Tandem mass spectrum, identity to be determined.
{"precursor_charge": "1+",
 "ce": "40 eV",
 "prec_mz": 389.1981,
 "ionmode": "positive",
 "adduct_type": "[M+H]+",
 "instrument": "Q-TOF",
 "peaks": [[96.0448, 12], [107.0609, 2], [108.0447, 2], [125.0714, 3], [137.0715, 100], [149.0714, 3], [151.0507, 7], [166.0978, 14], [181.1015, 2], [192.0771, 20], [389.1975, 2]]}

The [M+H]+ assignment implies a neutral mass of 389.1981 - 1.0073 = 388.1908 Da.
Entry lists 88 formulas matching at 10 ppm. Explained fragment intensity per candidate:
C20H25FN4O3 -0.6 ppm, 100%
C23H24N4O2 +2.3 ppm, 100%
C13H22F2N10O2 +3.3 ppm, 100%
C17H26F2N4O4 -3.6 ppm, 99%
C15H28N6O4S +4.0 ppm, 99%
Tie-break: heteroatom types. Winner C23H24N4O2 (+2.3 ppm, RDBE 14); runner-up C20H25FN4O3 needs more element kinds.
Which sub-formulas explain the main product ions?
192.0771 C9H10N3O2+, loss of C14H15N
166.0978 C8H12N3O+, loss of C15H13NO
149.0714 C8H9N2O+, loss of C15H16N2O
137.0715 C7H9N2O+, loss of C16H16N2O
96.0448 C5H6NO+, loss of C18H19N3O
The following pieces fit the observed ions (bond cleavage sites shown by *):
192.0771 *C(=O)N1CCc2ncnc(OC)c2C1
166.0978 *N1CCc2ncnc(OC)c2C1
149.0714 *CCc1ncnc(OC)c1C*
Formula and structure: C23H24N4O2; c12ncnc(OC)c1CN(C(=O)NCCc1ccc(-c3ccccc3)cc1)CC2
